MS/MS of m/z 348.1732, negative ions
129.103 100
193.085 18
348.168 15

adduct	[M-H]-
formula	C18H24FN3O3
fragments	129.103 C6H13N2O-
smiles	CCNC(=O)CN(CC)C(=O)NC(C)c1oc2ccc(F)cc2c1C
instrument	Bruker timsTOF Pro 2
collision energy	20 eV
ccs	195.1
